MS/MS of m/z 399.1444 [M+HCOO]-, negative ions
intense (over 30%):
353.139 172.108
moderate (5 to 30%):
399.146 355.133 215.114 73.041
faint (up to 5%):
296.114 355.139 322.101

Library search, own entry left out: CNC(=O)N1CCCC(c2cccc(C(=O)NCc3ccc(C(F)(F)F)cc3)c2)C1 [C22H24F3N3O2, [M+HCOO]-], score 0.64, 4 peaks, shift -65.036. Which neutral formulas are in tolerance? C16H23ClN4O3 (+0.9 ppm), C11H24Cl2N8O (+3.3 ppm), C19H27FOS2 (-7.2 ppm), C13H22F3N4O2P (+8.3 ppm), C16H28ClFO3S (+8.5 ppm); 73 CHNOPSFCl formulas within 10 ppm. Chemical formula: C16H23ClN4O3. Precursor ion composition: C17H24ClN4O5-. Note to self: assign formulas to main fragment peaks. 353.139 C16H22ClN4O3-; 296.114 C14H19ClN3O2-; 215.114 C8H15N4O3-; 172.108 C7H14N3O2-; 73.041 C2H5N2O-. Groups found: urea; benzene ring; morpholine; aryl chloride. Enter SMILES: C(=O)(NC)NCC1CN(C(=O)NCCc2cccc(Cl)c2)CCO1. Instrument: Bruker timsTOF Pro 2. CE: 20 eV. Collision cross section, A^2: 192.1.
